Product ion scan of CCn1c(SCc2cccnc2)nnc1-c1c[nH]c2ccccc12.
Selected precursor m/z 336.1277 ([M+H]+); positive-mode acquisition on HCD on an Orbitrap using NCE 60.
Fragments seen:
[65.0382]=4.6
[92.0491]=20.2 [C6H6N+]
[93.0570]=6.3 [C6H7N+]
[117.0569]=2.3 [C8H7N+]
[124.0211]=20.0 [C6H6NS+]
[142.0523]=4.5
[143.0600]=17.6
[143.0727]=4.2
[144.0805]=2.4
[158.0709]=10.8
[184.0741]=5.9 [C10H8N4+]
[185.0819]=21.2 [C10H9N4+]
[213.1134]=7.3 [C12H13N4+]
[216.0463]=59.7 [C10H8N4S+]
[229.0542]=8.5 [C11H9N4S+]
[243.0698]=100.0 [C12H11N4S+]
